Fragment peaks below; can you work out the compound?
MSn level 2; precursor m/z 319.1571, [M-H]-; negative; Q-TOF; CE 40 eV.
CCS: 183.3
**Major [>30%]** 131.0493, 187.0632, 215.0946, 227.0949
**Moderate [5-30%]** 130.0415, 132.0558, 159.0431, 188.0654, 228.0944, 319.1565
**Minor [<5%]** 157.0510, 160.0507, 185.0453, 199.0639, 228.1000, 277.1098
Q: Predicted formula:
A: C19H20N4O
Q: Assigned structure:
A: C=CCN(CCc1ccccc1)C(=O)c1cnc2[nH]c(C)nc2c1
Q: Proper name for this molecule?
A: 2-methyl-N-(2-phenylethyl)-N-(prop-2-en-1-yl)-3H-imidazo[4,5-b]pyridine-6-carboxamide
